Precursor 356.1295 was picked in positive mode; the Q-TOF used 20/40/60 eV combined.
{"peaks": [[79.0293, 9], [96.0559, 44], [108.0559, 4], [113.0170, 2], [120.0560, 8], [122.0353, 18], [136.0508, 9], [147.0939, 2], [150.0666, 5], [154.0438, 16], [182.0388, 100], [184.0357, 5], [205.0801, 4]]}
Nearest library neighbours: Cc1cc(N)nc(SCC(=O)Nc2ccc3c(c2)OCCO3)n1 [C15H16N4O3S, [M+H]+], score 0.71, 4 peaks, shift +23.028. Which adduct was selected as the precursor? [M+H]+. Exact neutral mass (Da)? 355.1215. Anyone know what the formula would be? C16H17N7OS. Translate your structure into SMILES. c1(NC(=O)C(C)Sc2nnnn2-c2ccc(C)cc2C)ncccn1.
